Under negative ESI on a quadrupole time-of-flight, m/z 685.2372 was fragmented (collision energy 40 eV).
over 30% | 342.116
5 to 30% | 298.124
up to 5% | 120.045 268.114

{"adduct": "[2M-H]-", "neutral_mass": "343.1220", "formula": "C19H18FNO4", "precursor_ion": "C38H35F2N2O8-", "fragments": "298.124 C18H17FNO2-; 268.114 C17H15FNO-", "smiles": "O=C(O)c1cccc(C(=O)NC2(c3cccc(F)c3)CCOCC2)c1"}
